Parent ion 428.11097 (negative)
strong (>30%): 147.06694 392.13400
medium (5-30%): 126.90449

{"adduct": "[M+Cl]-", "candidate_formulas": "C18H18F3N5O2 (+0.8 ppm), C14H20N9O3P (-2.8 ppm), C12H29ClN3O7P (-4.1 ppm); 63 CHNOPSFCl formulas within 5 ppm", "formula": "C18H18F3N5O2", "smiles": "c12cc(C)nn1c(NC(=O)NCc1ccc(COCC(F)(F)F)cc1)ccn2", "instrument": "Orbitrap ID-X", "collision_energy": "NCE 20"}
